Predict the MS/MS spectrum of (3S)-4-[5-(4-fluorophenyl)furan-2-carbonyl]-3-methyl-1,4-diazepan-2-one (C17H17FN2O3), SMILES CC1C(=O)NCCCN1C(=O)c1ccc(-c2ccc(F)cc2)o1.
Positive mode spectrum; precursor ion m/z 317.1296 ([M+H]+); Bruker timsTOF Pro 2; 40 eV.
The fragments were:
> 30 %: 148.0772, 189.0345
5–30 %: 133.0450, 163.0400, 189.0488, 189.1176
≤ 5 %: 246.0904
Ion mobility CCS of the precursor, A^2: 174.1
